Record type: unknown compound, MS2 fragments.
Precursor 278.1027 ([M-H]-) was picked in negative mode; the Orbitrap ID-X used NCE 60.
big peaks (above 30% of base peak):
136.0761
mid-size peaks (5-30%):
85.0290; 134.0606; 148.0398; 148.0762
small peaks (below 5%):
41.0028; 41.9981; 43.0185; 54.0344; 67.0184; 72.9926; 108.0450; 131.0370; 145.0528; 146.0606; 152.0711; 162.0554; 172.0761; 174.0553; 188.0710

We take [M-H]-, so the intact neutral weighs 278.1027 + 1.0073 = 279.1100 Da.
The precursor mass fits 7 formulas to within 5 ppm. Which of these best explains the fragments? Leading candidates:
C9H18ClN5O3 +0.6 ppm, 77%
C8H18N5O4P +1.2 ppm, 96%
C12H19F2NO2S -1.7 ppm, 83%
C15H18FNOS +2.4 ppm, 84%
C14H17NO5 -2.5 ppm, 100%
The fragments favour C14H17NO5 (-2.5 ppm; RDBE 7).
Key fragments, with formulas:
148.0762 C9H10NO-, loss of C5H6O4
148.0398 C8H6NO2-, loss of C6H10O3
136.0761 C8H10NO-, loss of C6H6O4
134.0606 C8H8NO-, loss of C6H8O4
85.0290 C4H5O2-, loss of C10H11NO3
Fragment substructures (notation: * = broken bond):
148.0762 *C(=O)Nc1ccc(C)c(*)c1C
136.0761 *Nc1ccc(C)c(O)c1C
134.0606 *Nc1ccc(C)c(O)c1C
85.0290 *CCC(*)C(=O)O
The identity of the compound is Cc1ccc(NC(=O)C2CCC(C(=O)O)O2)c(C)c1O, formula C14H17NO5.
Other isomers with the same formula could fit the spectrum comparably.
